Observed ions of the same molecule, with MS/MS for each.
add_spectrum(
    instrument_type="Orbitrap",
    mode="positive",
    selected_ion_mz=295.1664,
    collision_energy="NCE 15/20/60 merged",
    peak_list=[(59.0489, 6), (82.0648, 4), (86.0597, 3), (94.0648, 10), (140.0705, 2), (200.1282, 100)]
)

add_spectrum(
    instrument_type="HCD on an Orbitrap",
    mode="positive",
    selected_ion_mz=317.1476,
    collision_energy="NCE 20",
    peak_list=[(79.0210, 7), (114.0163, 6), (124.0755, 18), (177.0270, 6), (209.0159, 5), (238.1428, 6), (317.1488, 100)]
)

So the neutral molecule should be 294.1591 from 295.1664 as [M+H]+; 294.1584 from 317.1476 as [M+Na]+.
- Neutral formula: C15H22N2O4
- Assigned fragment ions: from the [M+Na]+ precursor, 124.0755 C7H10NO+
- SMILES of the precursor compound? CCOCC(=O)N1CC(OC)CC1COc1cccnc1
